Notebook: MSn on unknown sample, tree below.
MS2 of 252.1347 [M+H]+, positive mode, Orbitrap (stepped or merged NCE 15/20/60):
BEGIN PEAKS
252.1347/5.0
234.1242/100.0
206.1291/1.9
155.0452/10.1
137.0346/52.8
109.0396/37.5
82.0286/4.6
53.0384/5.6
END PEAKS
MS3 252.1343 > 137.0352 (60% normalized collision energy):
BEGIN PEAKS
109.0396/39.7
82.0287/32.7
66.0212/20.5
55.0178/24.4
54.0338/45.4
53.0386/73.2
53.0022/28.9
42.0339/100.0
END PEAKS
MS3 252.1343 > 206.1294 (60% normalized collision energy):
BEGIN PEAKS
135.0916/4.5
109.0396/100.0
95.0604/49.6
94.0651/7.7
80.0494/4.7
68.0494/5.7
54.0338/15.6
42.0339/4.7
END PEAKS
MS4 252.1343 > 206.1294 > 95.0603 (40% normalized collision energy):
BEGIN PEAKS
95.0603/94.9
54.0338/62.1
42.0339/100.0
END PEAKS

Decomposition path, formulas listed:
C12H18N3O3+ -(C6H13NO)-> C6H5N2O2+
C12H18N3O3+ -(CH2O2)-> C11H16N3O+ -(C6H9NO)-> C5H7N2+
- What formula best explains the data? C12H17N3O3
- Canonical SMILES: CC1CCN(C(=O)c2c(C(=O)O)cnn2C)CC1
